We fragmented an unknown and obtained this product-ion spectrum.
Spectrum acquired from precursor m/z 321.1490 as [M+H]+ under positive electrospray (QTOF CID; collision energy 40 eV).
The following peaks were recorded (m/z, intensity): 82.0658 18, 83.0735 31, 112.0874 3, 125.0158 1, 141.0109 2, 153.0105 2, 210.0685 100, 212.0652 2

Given [M+H]+, one obtains M = 321.1490 - 1.0073 = 320.1417 Da.
Got 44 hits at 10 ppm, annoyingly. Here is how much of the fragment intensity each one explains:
C14H20N6OS -0.6 ppm, 100%
C11H18F2N6O3 +2.7 ppm, 100%
C16H21ClN4O +4.2 ppm, 99%
C14H17FN6O2 +6.3 ppm, 100%
Fragment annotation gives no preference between C16H21ClN4O and C14H20N6OS; C16H21ClN4O is the formula (+4.2 ppm, RDBE 8).
Annotated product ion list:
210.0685 C11H13ClNO+, loss of C5H9N3
112.0874 C5H10N3+, loss of C11H12ClNO
83.0735 C5H9N+, loss of C11H13ClN3O
82.0658 C5H8N+, loss of C11H14ClN3O
Fragment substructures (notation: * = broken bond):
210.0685 *CN1CCC(Oc2ccccc2Cl)C1
112.0874 *c1nnc(CC)n1C
83.0735 *CN1CCC(*)C1
82.0658 *CN1CCC(*)C1
Verdict: CCc1nnc(CN2CCC(Oc3ccccc3Cl)C2)n1C (formula C16H21ClN4O).
